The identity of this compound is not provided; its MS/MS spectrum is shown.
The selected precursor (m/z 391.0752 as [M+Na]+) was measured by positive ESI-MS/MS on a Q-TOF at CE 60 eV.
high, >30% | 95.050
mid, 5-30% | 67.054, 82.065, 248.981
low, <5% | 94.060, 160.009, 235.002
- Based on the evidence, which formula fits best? C16H20N2O4S2
- Proposed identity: N-[1-(furan-2-yl)ethyl]-3-(piperidine-1-sulfonyl)thiophene-2-carboxamide
- Structure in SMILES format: CC(NC(=O)c1sccc1S(=O)(=O)N1CCCCC1)c1ccco1
